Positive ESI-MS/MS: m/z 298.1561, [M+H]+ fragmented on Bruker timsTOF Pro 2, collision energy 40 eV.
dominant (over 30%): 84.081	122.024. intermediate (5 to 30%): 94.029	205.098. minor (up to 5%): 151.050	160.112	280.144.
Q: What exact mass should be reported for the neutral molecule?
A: 297.1477
Q: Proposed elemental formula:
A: C17H19N3O2
Q: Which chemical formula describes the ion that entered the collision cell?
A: C17H20N3O2+
Q: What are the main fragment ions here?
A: 205.098 C11H13N2O2+; 151.050 C7H7N2O2+; 122.024 C6H4NO2+; 94.029 C5H4NO+; 84.081 C5H10N+
Q: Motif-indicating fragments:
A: 84.081 = tetrahydropyridinium (piperidine type)
Q: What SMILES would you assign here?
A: O=C(c1cccnc1O)N1CCCC(Nc2ccccc2)C1
